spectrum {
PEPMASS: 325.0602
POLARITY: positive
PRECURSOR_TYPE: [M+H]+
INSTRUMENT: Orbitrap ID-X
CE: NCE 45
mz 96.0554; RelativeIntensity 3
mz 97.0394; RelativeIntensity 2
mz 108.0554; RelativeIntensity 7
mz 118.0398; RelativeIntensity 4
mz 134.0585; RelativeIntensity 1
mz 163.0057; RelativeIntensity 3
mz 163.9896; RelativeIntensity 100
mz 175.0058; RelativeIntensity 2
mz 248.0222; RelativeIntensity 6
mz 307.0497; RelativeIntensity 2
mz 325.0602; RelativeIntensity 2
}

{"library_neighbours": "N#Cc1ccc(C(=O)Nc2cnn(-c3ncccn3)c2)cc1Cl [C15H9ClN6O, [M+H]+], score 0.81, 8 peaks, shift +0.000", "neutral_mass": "324.0526", "candidate_formulas": "C15H9ClN6O (+0.9 ppm), C11H10FN6O3P (-2.1 ppm), C13H13F4O3P (-2.8 ppm), C14H13ClF4O2 (-3.4 ppm), C7H12F4N4O4S (+4.3 ppm); 54 CHNOPSFCl formulas within 5 ppm", "formula": "C15H9ClN6O", "rdbe": "14", "name": "2-chloro-5-cyano-N-[1-(pyrimidin-2-yl)-1H-pyrazol-4-yl]benzamide", "smiles": "Clc1ccc(C#N)cc1C(=O)Nc1cnn(-c2ncccn2)c1"}
